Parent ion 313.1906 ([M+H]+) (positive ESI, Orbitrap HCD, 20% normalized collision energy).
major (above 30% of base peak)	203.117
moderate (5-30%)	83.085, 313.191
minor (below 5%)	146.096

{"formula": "C19H24N2O2", "smiles": "O=C(C1CCCCC1)N1CC(=O)N2CCc3ccccc3C2C1", "name": "Praziquantel"}
